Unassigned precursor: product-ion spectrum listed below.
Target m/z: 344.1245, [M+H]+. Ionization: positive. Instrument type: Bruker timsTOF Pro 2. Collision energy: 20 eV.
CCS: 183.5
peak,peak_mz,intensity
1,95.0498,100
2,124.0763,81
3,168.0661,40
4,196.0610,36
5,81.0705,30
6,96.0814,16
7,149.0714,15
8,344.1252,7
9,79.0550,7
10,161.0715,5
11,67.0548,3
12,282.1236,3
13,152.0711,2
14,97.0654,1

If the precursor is [M+H]+, then M = 344.1245 - 1.0073 = 343.1172 Da.
For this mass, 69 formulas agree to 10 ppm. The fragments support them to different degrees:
C10H17N9O3S -0.8 ppm, 100%
C17H17N3O5 +1.2 ppm, 100%
C14H18FN3O6 -2.2 ppm, 100%
C15H22NO6P -3.6 ppm, 100%
C12H18ClN7O3 +3.7 ppm, 100%
Result: C17H17N3O5 (+1.2 ppm, RDBE 11). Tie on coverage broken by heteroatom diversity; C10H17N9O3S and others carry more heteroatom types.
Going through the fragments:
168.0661 C8H10NO3+, loss of C9H8N2O2
124.0763 C7H10NO+, loss of C10H8N2O4
96.0814 C6H10N+, loss of C11H8N2O5
95.0498 C6H7O+, loss of C11H11N3O4
81.0705 C6H9+, loss of C11H9N3O5
Which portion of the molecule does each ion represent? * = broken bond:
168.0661 *CN1C(=O)OC2(CCCC2)C1=O
95.0498 *C(=O)C1(*)CCCC1
Everything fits 3-{[3-(3-methoxyphenyl)-1,2,4-oxadiazol-5-yl]methyl}-1-oxa-3-azaspiro[4.4]nonane-2,4-dione, C17H17N3O5, SMILES COc1cccc(-c2noc(CN3C(=O)OC4(CCCC4)C3=O)n2)c1.
